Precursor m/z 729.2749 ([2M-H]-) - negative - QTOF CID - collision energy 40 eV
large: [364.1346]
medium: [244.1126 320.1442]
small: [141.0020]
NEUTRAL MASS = 365.1409
FORMULA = C17H23N3O4S
FRAGMENTS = 244.1126 C10H18N3O2S-
GROUPS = carboxylic acid; sulfonamide; benzene ring; pyrazole
NAME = 3-{[1-(2-methylpropyl)-5-(propan-2-yl)-1H-pyrazol-4-yl]sulfamoyl}benzoic acid
SMILES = O=S(=O)(Nc1cnn(CC(C)C)c1C(C)C)c1cccc(C(=O)O)c1
